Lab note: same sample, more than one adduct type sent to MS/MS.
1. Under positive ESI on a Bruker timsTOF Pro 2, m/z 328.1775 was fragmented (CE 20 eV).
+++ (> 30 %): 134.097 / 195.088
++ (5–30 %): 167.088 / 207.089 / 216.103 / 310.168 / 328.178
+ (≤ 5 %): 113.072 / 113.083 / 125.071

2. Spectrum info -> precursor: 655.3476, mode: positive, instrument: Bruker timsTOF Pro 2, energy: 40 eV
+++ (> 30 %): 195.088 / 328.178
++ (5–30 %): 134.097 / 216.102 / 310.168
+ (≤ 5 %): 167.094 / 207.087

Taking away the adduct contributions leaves 327.1702 from 328.1775 as [M+H]+, 327.1702 from 655.3476 as [2M+H]+.
1. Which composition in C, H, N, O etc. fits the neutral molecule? C17H21N5O2
2. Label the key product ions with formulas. from the [M+H]+ precursor, 310.168 C17H20N5O+; 216.103 C13H14NO2+; 207.089 C9H11N4O2+; 195.088 C8H11N4O2+; 134.097 C9H12N+
3. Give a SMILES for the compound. Cc1cccc(N2CC(C(=O)Nc3nnn(C)c3C)CC2=O)c1C
